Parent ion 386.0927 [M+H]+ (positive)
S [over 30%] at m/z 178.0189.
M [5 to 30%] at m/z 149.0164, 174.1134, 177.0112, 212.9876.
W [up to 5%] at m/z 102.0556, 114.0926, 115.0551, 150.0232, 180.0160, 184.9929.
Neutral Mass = 385.0848
Formula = C18H21Cl2NO4
Precursor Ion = C18H22Cl2NO4+
Smiles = O=C(O)CCN(C(=O)C1CC1c1ccc(Cl)cc1Cl)C1CCOCC1
Name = 3-{1-[2-(2,4-dichlorophenyl)cyclopropyl]-N-(oxan-4-yl)formamido}propanoic acid
Instrument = Bruker timsTOF Pro 2
Collision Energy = 40 eV
Ccs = 187.0
